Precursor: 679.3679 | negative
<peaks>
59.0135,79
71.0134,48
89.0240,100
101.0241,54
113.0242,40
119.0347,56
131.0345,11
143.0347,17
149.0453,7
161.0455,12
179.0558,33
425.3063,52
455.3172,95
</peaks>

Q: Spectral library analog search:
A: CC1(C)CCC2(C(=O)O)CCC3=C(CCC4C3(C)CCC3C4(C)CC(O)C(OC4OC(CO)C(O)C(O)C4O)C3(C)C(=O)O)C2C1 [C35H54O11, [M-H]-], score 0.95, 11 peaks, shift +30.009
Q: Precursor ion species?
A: [M-H]-
Q: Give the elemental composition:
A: C36H56O12
Q: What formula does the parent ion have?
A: C36H55O12-
Q: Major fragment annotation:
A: 455.3172 C29H43O4-; 425.3063 C28H41O3-; 119.0347 C4H7O4-; 113.0242 C5H5O3-; 101.0241 C4H5O3-; 89.0240 C3H5O3-; 71.0134 C3H3O2-; 59.0135 C2H3O2-
Q: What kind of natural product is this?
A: Terpenoids > Triterpenoids > Oleanane triterpenoids
Q: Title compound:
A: Tenuifolin
Q: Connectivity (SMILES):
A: CC1(C)CCC2(C(=O)O)CCC3(CO)C(=CCC4C5(C)CC(O)C(OC6OC(CO)C(O)C(O)C6O)C(C)(C(=O)O)C5CCC43C)C2C1
Q: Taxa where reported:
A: Polygala tenuifolia, Polygala japonica, among others
Q: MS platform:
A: Orbitrap ID-X
Q: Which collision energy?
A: NCE 30%
